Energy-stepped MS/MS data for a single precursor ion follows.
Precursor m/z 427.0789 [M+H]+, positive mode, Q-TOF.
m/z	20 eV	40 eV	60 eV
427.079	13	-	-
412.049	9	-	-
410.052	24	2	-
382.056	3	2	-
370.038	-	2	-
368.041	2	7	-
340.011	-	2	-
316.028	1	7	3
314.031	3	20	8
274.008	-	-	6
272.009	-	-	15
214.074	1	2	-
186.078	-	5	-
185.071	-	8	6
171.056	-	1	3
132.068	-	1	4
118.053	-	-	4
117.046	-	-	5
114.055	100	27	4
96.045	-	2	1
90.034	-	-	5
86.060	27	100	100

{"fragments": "410.052 C18H12ClF3N3O3+; 314.031 C13H8ClF3N3O+; 86.060 C4H8NO+", "formula": "C18H14ClF3N4O3", "smiles": "NC(=O)CCCc1nc(-c2ccc(Oc3ncc(C(F)(F)F)cc3Cl)cc2)no1", "name": "4-[3-(4-{[3-chloro-5-(trifluoromethyl)pyridin-2-yl]oxy}phenyl)-1,2,4-oxadiazol-5-yl]butanamide"}
